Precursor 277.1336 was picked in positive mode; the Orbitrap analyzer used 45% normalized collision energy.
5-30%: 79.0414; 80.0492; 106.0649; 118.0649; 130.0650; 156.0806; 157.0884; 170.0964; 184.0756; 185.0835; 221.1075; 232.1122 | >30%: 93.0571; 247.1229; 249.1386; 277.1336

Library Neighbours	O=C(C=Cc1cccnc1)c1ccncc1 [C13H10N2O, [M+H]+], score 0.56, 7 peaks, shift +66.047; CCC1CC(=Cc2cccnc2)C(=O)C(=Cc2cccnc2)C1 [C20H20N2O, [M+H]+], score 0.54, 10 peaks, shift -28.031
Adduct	[M+H]+
Candidate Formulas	C18H16N2O (+0.2 ppm), C10H18ClFN6 (-0.8 ppm), C6H19F2N6O2P (-4.3 ppm), C13H16F4N2 (+4.9 ppm), C7H19ClF2N6O (-5.0 ppm); 10 CHNOPSFCl formulas within 5 ppm
Formula	C18H16N2O
Class	Pyridines and derivatives
Smiles	O=C1C(=Cc2ccncc2)CCCC1=Cc1ccncc1
Name	SC66
